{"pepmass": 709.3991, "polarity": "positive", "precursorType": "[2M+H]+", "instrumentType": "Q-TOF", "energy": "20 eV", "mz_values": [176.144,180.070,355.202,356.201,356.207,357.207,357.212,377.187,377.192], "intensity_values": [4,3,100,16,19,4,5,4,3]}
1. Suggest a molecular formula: C21H26N2O3
2. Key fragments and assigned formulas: 355.202 C21H27N2O3+; 176.144 C12H18N+
3. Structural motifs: amide, benzene ring, pyridine, piperidine
4. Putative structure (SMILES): Cc1ccc(C2CCCCN2C(=O)CCn2c(C)cc(O)cc2=O)cc1
5. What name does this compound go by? 4-hydroxy-6-methyl-1-{3-[2-(4-methylphenyl)piperidin-1-yl]-3-oxopropyl}-1,2-dihydropyridin-2-one
